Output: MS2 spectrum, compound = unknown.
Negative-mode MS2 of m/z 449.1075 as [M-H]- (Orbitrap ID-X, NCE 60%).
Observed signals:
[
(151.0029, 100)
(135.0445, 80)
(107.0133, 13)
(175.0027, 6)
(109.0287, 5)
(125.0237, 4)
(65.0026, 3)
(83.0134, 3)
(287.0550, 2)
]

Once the [M-H]- adduct is accounted for, M = 449.1075 + 1.0073 = 450.1148 Da.
Of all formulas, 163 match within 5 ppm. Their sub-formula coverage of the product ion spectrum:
C22H23FO7S -0.2 ppm, 100%
C18H14N10O5 -0.2 ppm, 100%
C14H19FN6O10 +0.2 ppm, 100%
C20H25F3O4S2 +0.3 ppm, 100%
C21H22O11 -3.2 ppm, 100%
Tie-break: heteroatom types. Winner C21H22O11 (-3.2 ppm, RDBE 11); runner-up C18H14N10O5 needs more element kinds.
Consistent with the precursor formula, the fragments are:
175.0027 C9H3O4-, loss of C12H18O7
151.0029 C7H3O4-, loss of C14H18O7
135.0445 C8H7O2-, loss of C13H14O9
125.0237 C6H5O3-, loss of C15H16O8
109.0287 C6H5O2-, loss of C15H16O9
107.0133 C6H3O2-, loss of C15H18O9
65.0026 C4HO-, loss of C17H20O10
Substructures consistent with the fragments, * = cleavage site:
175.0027 *Oc1cc(O)c2c(c1)OC(*)CC2=O
135.0445 *CC(*)c1ccc(O)c(O)c1
109.0287 *c1ccc(O)c(O)c1
107.0133 *c1ccc(O)c(O)c1
Identity: Eriodictyol-7-O-glucoside, C21H22O11, structure O=C1CC(c2ccc(O)c(O)c2)Oc2cc(OC3OC(CO)C(O)C(O)C3O)cc(O)c21.
Stereo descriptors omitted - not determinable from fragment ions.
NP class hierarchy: Shikimates and Phenylpropanoids > Flavonoids > Flavanones
